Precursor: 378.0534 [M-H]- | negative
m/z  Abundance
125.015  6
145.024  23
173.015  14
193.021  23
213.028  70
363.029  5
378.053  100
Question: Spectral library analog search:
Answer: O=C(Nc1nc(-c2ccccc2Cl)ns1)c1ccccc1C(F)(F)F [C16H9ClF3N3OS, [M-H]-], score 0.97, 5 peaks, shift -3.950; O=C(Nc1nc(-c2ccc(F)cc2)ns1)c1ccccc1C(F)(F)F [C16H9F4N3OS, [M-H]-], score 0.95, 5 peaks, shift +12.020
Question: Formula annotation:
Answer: C17H12F3N3O2S
Question: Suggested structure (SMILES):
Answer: COc1ccc(-c2nsc(NC(=O)c3ccccc3C(F)(F)F)n2)cc1
Question: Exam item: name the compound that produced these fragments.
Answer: N-[3-(4-methoxyphenyl)-1,2,4-thiadiazol-5-yl]-2-(trifluoromethyl)benzamide
Question: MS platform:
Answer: Bruker timsTOF Pro 2
Question: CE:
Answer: stepped 20/40/60 eV
Question: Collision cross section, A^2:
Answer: 186.8
